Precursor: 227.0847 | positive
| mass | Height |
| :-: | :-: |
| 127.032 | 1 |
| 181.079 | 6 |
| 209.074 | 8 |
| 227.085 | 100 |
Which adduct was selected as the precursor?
[M+H]+
What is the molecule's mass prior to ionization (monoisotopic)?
226.0776
Provide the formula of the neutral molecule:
C10H14N2O2S
Sum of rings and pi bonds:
5
Canonical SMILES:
C(=O)(O)C1CCN(c2nc(C)cs2)CC1
Which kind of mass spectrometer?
Orbitrap ID-X
Which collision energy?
20% (normalized)
